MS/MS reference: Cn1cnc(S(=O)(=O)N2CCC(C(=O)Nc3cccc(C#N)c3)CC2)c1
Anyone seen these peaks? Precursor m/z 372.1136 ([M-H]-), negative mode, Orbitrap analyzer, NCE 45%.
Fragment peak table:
67.0184 : 0.02
77.9649 : 0.03
81.0452 : 0.02
117.0451 : 0.71
145.0069 : 0.35
160.0177 : 1.00
211.0868 : 0.05
226.0985 : 0.02
372.1111 : 0.03
